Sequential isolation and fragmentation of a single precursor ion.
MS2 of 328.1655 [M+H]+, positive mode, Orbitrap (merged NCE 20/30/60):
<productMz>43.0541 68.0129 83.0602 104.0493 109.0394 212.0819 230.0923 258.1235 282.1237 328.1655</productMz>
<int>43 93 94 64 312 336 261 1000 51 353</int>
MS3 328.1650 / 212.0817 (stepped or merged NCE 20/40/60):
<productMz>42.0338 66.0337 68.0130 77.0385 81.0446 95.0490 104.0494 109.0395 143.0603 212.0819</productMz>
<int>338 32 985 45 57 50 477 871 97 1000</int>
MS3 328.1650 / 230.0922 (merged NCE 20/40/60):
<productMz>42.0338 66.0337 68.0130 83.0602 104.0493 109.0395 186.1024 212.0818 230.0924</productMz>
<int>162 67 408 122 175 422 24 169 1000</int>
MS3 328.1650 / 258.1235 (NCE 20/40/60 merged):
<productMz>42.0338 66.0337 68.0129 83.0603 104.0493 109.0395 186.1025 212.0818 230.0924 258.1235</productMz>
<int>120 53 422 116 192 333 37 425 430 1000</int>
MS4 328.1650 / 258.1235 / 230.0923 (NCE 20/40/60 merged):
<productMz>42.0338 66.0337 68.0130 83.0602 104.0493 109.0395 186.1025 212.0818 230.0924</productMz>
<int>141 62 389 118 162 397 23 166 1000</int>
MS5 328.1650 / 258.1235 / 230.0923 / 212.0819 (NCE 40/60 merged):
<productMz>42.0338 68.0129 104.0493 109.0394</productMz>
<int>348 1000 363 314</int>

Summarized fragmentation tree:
C18H22N3O3+, minus C6H12O2 gives C12H10N3O+
C18H22N3O3+, minus C6H10O gives C12H12N3O2+
C18H22N3O3+, minus C4H6O gives C14H16N3O2+, minus C2H4 gives C12H12N3O2+, minus H2O gives C12H10N3O+
What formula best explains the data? C18H21N3O3. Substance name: ethyl 4-(isobutyrylamino)-6-methyl-2-phenyl-5-pyrimidinecarboxylate. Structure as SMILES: CCOC(=O)c1c(C)nc(-c2ccccc2)nc1NC(=O)C(C)C.
